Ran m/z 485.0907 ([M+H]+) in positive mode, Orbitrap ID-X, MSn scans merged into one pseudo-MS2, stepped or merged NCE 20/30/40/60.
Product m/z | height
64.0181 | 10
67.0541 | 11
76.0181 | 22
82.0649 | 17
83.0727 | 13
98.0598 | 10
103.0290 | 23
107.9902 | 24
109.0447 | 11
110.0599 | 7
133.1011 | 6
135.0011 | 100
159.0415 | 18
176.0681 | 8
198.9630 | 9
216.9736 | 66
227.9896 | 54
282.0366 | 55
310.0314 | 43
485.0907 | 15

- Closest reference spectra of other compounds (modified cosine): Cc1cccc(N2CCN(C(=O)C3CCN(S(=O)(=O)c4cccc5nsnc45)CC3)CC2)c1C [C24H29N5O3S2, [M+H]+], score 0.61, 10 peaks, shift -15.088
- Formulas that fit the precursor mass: C20H22ClF5N2S2 (+0.2 ppm), C17H24Cl2FN4O5P (-2.3 ppm), C20H19F3N4O3S2 (-3.4 ppm), C12H21F5O14 (-3.6 ppm), C16H16F4N4O9 (-4.0 ppm); 251 CHNOPSFCl formulas within 5 ppm
- What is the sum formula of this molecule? C20H19F3N4O3S2
- Count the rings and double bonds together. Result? 12
- Assigned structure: O=C(NCc1cccc(C(F)(F)F)c1)C1CCN(S(=O)(=O)c2cccc3nsnc23)CC1
- Proper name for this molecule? 1-(2,1,3-benzothiadiazol-4-ylsulfonyl)-N-[3-(trifluoromethyl)benzyl]-4-piperidinecarboxamide
